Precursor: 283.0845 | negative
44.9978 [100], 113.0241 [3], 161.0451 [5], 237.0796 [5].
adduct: [M+HCOO]-
neutral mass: 238.0875
formula: C9H18O5S
precursor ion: C10H19O7S-
fragments: 237.0796 C9H17O5S-; 161.0451 C6H9O5-
neutral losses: CH2O2 (formic acid from the adduct) to 237.0796
diagnostic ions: 113.0241 = hexuronic-acid or hexose ring fragment
groups: alcohol; thioether
smiles: CC(C)SC1OC(CO)C(O)C(O)C1O
name: IPTG
instrument: Orbitrap ID-X
collision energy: NCE 20
